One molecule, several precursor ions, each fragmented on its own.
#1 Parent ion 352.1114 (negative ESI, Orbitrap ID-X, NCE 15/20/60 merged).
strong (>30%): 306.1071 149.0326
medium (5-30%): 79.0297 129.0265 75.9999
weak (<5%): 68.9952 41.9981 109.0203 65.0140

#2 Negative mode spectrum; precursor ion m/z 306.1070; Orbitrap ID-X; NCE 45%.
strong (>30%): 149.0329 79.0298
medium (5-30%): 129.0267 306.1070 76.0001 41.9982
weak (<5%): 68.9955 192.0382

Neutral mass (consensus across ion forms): 307.1132 from 352.1114 as [M+HCOO]-; 307.1143 from 306.1070 as [M-H]-
Formula: C12H16F3N3O3
Fragments: from the [M+HCOO]- precursor, 306.1071 C12H15F3N3O3-; 149.0326 C5H4F3N2-; 129.0265 C5H3F2N2-; 79.0297 C4H3N2-; 68.9952 CF3-
Smiles: C1OCCC1(CCO)NC(=O)c1n[nH]c(C(F)(F)F)c1C
